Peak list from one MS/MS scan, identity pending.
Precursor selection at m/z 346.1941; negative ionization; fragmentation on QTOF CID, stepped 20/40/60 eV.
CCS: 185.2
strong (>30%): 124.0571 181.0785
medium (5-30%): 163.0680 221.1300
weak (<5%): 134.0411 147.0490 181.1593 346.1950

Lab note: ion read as [M-H]-, so M = 346.1941 + 1.0073 = 347.2014 Da.
Taking C19H26FN3O2 from the 28 candidates at 10 ppm (+1.4 ppm error, RDBE 8).
Annotated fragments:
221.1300 C12H17N2O2-, loss of C7H8FN
181.0785 C9H10FN2O-, loss of C10H15NO
163.0680 C9H8FN2-, loss of C10H17NO2
124.0571 C7H7FN-, loss of C12H18N2O2
The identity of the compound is C(=O)(NCC(=O)Nc1cc(F)ccc1C)NC(C)C1CC2CCC1C2, formula C19H26FN3O2.
